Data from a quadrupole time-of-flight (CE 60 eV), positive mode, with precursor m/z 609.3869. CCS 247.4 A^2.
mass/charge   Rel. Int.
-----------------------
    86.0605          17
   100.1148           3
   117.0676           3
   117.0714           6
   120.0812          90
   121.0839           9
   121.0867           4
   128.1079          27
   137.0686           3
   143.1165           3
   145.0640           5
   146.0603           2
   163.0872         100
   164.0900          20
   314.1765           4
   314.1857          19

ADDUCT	[2M+H]+
NEUTRAL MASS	304.1899
FORMULA	C16H24N4O2
FRAGMENTS	163.0872 C9H11N2O+, 128.1079 C7H14NO+, 120.0812 C8H10N+
SMILES	CC(NC(=O)NC1CCCCC1)c1ccc(NC(N)=O)cc1
